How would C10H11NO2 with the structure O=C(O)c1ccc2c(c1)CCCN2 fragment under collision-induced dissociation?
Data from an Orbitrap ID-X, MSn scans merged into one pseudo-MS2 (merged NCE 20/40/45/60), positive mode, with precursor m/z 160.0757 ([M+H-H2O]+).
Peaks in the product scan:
DOMINANT (above 30% of base peak): 160.0756	117.0572	132.0806. INTERMEDIATE (5-30%): 89.0385	104.0494	90.0463.
